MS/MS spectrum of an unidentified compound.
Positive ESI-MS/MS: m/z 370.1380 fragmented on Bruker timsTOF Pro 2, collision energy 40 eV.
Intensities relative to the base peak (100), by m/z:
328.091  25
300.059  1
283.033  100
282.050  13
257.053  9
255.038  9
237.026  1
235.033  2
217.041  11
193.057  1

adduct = [M+H]+
neutral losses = C3H6 (propene) to 328.091
formula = C17H18F3N3O3
smiles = CCN(C(=O)c1ccc(-n2ncc(C(=O)O)c2C(F)(F)F)cc1)C(C)C
